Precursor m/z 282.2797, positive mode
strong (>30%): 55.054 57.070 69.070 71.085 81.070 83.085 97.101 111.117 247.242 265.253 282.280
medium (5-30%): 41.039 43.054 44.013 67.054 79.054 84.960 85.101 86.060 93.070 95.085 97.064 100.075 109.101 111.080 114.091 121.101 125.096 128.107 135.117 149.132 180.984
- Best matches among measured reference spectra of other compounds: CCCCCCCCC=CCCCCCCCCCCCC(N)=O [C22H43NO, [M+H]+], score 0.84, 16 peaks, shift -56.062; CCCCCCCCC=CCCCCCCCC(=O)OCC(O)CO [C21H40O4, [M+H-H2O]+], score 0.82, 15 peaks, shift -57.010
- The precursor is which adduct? [M+H]+
- Which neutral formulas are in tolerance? C18H35NO (+2.0 ppm)
- What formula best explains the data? C18H35NO
- Major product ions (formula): 69.070 C5H9+, 57.070 C4H9+, 55.054 C4H7+
- Which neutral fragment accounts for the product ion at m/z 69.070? C13H27NO
- Which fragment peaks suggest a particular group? 57.070 = butyl cation
- What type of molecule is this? Lipids and lipid-like molecules > Fatty Acyls
- Structure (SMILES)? CCCCCCCCC=CCCCCCCCC(N)=O
- Proposed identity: Oleamide
- Instrument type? Orbitrap ID-X
- Energy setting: NCE 20/30/60 merged
